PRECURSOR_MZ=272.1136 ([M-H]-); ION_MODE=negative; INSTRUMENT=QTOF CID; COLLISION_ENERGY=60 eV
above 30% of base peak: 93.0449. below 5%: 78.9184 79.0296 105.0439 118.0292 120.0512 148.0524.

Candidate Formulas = C13H20FNO2S (+3.7 ppm), C10H19ClF3N3 (-4.0 ppm), C13H15N5O2 (-6.2 ppm), C10H18F3NO4 (+7.6 ppm), C7H21Cl2N7 (-9.8 ppm); 19 CHNOPSFCl formulas within 10 ppm
Formula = C13H15N5O2
Fragments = 105.0439 C6H5N2-; 93.0449 C5H5N2-; 79.0296 C4H3N2-
Rdbe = 9
Groups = amide; pyrazole
Smiles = Cc1nnccc1C(=O)NC1CCOC1c1ccn[nH]1
Name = 3-methyl-N-[(2S,3S)-2-(1H-pyrazol-5-yl)oxolan-3-yl]pyridazine-4-carboxamide
